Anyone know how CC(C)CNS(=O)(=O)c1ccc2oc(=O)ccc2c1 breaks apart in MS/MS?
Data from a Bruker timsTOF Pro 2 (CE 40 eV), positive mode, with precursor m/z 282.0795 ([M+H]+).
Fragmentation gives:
72.083 12
89.040 36
91.055 22
102.047 20
105.034 10
117.035 19
118.042 32
119.050 10
134.039 10
145.029 44
146.038 100
161.025 15
163.039 20
182.028 15
226.019 14
